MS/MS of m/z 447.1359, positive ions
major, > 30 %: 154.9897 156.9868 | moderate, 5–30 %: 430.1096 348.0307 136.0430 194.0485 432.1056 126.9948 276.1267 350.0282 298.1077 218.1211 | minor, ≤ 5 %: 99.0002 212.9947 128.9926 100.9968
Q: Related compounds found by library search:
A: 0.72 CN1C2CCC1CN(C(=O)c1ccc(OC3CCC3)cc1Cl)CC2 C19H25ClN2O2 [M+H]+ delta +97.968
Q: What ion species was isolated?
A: [M+NH4]+
Q: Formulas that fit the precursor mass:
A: C26H20FNS2 (-0.1 ppm), C19H24ClNO6S (+1.8 ppm), C14H22Cl2F5N3O2 (+2.7 ppm); 244 CHNOPSFCl formulas within 10 ppm
Q: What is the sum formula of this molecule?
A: C19H24ClNO6S
Q: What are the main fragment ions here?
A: 430.1096 C19H25ClNO6S+, 348.0307 C13H15ClNO6S+, 298.1077 C17H16NO4+, 276.1267 C12H22NO4S+, 194.0485 C6H12NO4S+, 154.9897 C7H4ClO2+, 136.0430 C4H10NO2S+, 126.9948 C6H4ClO+
Q: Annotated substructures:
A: ester; amide; sulfone; phenol; benzene ring; aryl chloride
Q: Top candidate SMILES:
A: O=C(OCC(=O)N(C1CCCCC1)C1CCS(=O)(=O)C1)c1cc(Cl)ccc1O
Q: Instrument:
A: Bruker timsTOF Pro 2
Q: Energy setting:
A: stepped 20/40/60 eV
Q: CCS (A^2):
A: 205.8
